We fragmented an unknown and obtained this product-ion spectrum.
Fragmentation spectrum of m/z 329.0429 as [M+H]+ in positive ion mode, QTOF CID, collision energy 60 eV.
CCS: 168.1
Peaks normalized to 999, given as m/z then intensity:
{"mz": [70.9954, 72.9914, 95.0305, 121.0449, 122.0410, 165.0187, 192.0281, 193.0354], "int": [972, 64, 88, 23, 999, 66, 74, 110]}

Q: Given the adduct [M+H]+, what is the neutral mass? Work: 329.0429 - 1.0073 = 328.0356 Da.
Accurate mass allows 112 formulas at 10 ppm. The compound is C13H13FN2O3S2 (+1.4 ppm, 8 rings plus double bonds).
Identify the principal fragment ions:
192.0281 C10H7FNS+, loss of C3H7NO3S
95.0305 C6H4F+, loss of C7H10N2O3S2
Compound: CNC(=O)CS(=O)(=O)Cc1csc(-c2ccc(F)cc2)n1; Formula: C13H13FN2O3S2
